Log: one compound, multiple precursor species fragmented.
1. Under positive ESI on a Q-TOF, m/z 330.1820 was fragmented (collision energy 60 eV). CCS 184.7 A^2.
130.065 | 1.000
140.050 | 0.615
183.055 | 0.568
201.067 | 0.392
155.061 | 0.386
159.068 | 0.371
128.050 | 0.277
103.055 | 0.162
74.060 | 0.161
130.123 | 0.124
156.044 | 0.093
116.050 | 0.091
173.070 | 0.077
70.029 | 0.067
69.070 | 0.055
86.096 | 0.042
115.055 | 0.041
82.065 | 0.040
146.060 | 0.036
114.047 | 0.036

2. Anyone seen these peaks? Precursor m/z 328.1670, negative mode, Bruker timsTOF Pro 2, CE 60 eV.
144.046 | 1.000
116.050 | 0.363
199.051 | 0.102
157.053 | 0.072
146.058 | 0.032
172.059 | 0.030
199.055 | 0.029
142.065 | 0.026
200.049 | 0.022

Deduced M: 329.1747 from 330.1820 as [M+H]+, 329.1743 from 328.1670 as [M-H]-.
Elemental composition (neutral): C18H23N3O3. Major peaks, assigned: from the [M+H]+ precursor, 201.067 C11H9N2O2+; 183.055 C11H7N2O+; 155.061 C10H7N2+; 140.050 C10H6N+; 130.065 C9H8N+. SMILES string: CCCC1CN(C(=O)NCc2cc(=O)[nH]c3ccccc23)CCO1.
